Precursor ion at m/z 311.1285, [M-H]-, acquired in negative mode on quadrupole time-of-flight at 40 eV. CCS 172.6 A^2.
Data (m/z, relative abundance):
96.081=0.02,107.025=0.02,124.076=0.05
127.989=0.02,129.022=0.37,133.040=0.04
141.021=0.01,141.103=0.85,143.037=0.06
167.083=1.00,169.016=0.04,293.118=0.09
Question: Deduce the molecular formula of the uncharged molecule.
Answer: C14H21ClN4O2
Question: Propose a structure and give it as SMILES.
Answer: Cc1nn(CC(=O)NC2(C(N)=O)CCCCC2)c(C)c1Cl
